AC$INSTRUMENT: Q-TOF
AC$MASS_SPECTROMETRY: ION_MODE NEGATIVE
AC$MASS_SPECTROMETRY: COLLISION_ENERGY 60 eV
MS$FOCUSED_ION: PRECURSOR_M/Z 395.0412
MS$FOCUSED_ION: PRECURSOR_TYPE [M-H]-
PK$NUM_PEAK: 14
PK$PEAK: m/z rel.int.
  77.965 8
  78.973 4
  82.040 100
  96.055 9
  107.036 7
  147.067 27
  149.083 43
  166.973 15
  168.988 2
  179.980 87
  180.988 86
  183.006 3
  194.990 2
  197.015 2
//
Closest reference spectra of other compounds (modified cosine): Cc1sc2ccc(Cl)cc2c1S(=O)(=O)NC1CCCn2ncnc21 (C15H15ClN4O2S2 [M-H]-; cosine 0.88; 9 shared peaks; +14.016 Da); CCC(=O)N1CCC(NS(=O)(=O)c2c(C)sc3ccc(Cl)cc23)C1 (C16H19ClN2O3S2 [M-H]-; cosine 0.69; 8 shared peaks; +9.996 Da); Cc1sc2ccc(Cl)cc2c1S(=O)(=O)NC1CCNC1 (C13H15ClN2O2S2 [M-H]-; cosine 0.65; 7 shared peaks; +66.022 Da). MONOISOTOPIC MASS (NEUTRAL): 396.0481. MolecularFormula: C16H17ClN4O2S2. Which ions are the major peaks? 180.988 C9H6ClS-; 179.980 C9H5ClS-; 82.040 C3H4N3-. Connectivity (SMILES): Cc1nc2n(n1)CCCC2NS(=O)(=O)c1c(C)sc2ccc(Cl)cc12.
